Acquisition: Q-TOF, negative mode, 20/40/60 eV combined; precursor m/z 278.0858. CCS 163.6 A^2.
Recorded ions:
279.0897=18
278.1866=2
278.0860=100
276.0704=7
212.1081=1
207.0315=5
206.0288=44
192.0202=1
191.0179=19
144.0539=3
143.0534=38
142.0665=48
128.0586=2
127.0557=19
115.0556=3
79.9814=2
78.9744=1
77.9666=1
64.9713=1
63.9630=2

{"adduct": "[M-H]-", "neutral_mass": "279.0929", "candidate_formulas": "C14H17NO3S (+0.6 ppm), C6H16ClF2N5O3 (+7.5 ppm), C6H13F4N5O3 (-8.5 ppm); 25 CHNOPSFCl formulas within 10 ppm", "formula": "C14H17NO3S", "precursor_ion": "C14H16NO3S-", "smiles": "CCC(CO)NS(=O)(=O)c1ccc2ccccc2c1"}
